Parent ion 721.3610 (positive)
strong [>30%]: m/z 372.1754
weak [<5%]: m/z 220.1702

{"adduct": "[2M+Na]+", "neutral_mass": "349.1853", "formula": "C20H25F2NO2", "groups": "amide, benzene ring, aryl fluoride", "smiles": "Fc1ccc(OCC(C)NC(=O)C23CC4CC(CC(C4)C2)C3)c(F)c1", "instrument": "Bruker timsTOF Pro 2", "collision_energy": "60 eV", "ccs": "267.7"}
